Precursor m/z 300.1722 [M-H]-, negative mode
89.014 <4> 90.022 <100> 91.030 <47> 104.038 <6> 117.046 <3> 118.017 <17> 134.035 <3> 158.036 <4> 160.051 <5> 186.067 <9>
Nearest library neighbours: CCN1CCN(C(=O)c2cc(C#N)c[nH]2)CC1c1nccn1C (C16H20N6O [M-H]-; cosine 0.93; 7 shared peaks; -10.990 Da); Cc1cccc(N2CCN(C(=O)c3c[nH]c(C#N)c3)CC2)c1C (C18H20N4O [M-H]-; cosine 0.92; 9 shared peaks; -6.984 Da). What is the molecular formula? C17H23N3O2. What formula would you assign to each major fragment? 186.067 C10H8N3O-; 118.017 C6H2N2O-; 104.038 C6H4N2-; 91.030 C5H3N2-; 90.022 C5H2N2-. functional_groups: amide, alcohol, nitrile, pyrrolidine. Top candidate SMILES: C1CCC(C2CCCN2C(=O)c2cc(C#N)c[nH]2)C(C)(O)C1. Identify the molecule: 5-[2-(2-hydroxy-2-methylcyclohexyl)pyrrolidine-1-carbonyl]-1H-pyrrole-3-carbonitrile. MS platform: Bruker timsTOF Pro 2. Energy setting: 60 eV. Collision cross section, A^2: 173.3.
